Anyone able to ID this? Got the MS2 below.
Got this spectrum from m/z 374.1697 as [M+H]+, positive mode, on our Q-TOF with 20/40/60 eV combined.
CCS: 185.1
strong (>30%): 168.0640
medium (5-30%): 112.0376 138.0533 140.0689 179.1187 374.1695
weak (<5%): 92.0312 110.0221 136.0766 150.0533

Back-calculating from [M+H]+, 374.1697 - 1.0073 yields a neutral mass of 373.1624 Da.
formula_candidates=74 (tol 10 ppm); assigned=C17H22F3N3O3; error=+2.9 ppm; rdbe=7
Breaking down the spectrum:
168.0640 C6H9F3NO+, loss of C11H14N2O2
140.0689 C5H9F3N+, loss of C12H14N2O3
138.0533 C5H7F3N+, loss of C12H16N2O3
112.0376 C3H5F3N+, loss of C14H18N2O3
Structural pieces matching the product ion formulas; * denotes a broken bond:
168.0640 *C1COCCN1CC(F)(F)F
112.0376 *CN(*)CC(F)(F)F
Structure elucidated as O=C(C1COCCN1CC(F)(F)F)N1CCN(c2ccc(O)cc2)CC1; its formula is C17H22F3N3O3.
